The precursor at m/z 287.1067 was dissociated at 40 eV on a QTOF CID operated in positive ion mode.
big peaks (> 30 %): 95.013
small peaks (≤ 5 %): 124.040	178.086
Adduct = [M+H]+
Neutral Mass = 286.0987
Formula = C12H18N2O4S
Fragments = 95.013 C5H3O2+
Smiles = CCS(=O)(=O)NC1CCN(C(=O)c2ccoc2)CC1
